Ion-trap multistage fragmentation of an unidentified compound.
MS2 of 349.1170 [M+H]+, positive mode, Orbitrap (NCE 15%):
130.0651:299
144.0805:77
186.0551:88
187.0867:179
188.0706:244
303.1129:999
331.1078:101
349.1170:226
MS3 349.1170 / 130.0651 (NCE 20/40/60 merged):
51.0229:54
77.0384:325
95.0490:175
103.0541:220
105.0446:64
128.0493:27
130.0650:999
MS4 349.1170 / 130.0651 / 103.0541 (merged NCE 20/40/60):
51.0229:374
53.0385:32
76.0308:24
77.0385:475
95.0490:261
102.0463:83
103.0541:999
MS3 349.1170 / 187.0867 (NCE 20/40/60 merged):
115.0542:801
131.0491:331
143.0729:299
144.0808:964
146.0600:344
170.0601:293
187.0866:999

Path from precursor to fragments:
C20H17N2O4+, minus C11H9NO4 gives C9H8N+, minus CHN gives C8H7+
C20H17N2O4+, minus C9H6O3 gives C11H11N2O+
{"formula": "C20H16N2O4", "class": "Carboxylic acids and derivatives / Amino acids, peptides, and analogues", "smiles": "c1cccc2cc(C(=O)NC(Cc3c[nH]c4ccccc34)C(=O)O)oc12"}
